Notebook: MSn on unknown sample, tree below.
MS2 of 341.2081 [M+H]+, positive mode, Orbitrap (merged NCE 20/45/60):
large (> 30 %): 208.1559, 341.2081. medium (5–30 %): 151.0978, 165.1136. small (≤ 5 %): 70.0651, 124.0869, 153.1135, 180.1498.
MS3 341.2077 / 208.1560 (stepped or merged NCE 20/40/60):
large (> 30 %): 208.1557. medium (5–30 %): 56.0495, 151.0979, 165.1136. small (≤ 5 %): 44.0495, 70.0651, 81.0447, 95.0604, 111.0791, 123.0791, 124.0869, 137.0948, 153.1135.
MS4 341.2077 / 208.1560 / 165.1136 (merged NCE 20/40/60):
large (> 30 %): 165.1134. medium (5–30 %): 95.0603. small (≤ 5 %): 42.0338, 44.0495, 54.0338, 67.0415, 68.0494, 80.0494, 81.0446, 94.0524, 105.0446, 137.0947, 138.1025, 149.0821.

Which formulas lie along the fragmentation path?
C18H25N6O+, minus C8H7NO gives C10H18N5+, minus C2H5N gives C8H13N4+
{"formula": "C18H24N6O", "smiles": "n1ncc(N2CCN(C(=O)Nc3cccc(C)c3)CC2)cc1N(C)C"}
